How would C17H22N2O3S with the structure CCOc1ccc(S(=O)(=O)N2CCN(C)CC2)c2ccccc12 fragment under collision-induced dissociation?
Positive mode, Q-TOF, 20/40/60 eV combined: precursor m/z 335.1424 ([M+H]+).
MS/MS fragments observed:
99.092 <28%> (C5H11N2+)
100.099 <10%> (C5H12N2+)
103.054 <9%>
115.055 <44%> (C9H7+)
131.050 <18%>
143.050 <53%> (C10H7O+)
159.045 <67%>
163.054 <14%>
171.081 <50%> (C12H11O+)
187.076 <20%>
235.043 <27%> (C12H11O3S+)
335.143 <100%> (C17H23N2O3S+)
Ion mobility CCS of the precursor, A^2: 179.9
